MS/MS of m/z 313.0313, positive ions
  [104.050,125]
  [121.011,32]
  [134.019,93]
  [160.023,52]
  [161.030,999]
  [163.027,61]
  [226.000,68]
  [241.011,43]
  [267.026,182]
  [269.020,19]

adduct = [M+H]+
formula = C12H12N2O4S2
fragments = 267.026 C11H11N2O2S2+, 241.011 C9H9N2O2S2+, 226.000 C9H8NO2S2+, 161.030 C9H7NS+, 160.023 C9H6NS+
neutral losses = CH2O2 (formic acid (or H2O + CO)) to 267.026
name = (2R)-2-(2-phenyl-1,3-thiazole-4-sulfonamido)propanoic acid
smiles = CC(NS(=O)(=O)c1csc(-c2ccccc2)n1)C(=O)O
instrument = Bruker timsTOF Pro 2
collision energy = 40 eV
ccs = 167.0
